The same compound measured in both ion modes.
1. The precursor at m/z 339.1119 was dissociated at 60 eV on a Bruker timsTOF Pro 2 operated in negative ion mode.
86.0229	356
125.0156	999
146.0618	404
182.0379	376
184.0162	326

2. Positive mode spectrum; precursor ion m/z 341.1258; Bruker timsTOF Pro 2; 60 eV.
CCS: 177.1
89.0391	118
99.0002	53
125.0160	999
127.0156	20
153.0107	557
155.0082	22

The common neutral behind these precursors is 340.1192 from 339.1119 as [M-H]-, 340.1185 from 341.1258 as [M+H]+.
formula	C16H21ClN2O4
fragments	from the [M+H]+ precursor, 153.0107 C8H6ClO+, 125.0160 C7H6Cl+, 89.0391 C7H5+
smiles	O1CCN(C(=O)c2ccc(Cl)cc2C)CC1CN(C)CC(=O)O
